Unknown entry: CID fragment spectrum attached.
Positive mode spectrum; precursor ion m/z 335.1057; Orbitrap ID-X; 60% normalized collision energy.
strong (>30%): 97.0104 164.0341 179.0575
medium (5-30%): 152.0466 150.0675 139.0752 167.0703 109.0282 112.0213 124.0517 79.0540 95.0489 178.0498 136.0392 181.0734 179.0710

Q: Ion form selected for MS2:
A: [M+H]+
Q: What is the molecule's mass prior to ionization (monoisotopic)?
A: 334.0987
Q: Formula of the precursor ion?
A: C16H19N2O4S+
Q: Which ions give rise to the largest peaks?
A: 179.0575 C9H9NO3+; 152.0466 C8H8O3+; 97.0104 C5H5S+
Q: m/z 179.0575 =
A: C9H9NO3+
Q: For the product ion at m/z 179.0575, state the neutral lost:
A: C7H10NOS
Q: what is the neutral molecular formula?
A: C16H18N2O4S
Q: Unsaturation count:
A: 9
Q: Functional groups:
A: amide; methoxy; benzene ring; thiophene
Q: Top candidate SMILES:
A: COc1cc(OC)c(OC)cc1C=NNC(=O)Cc1cccs1
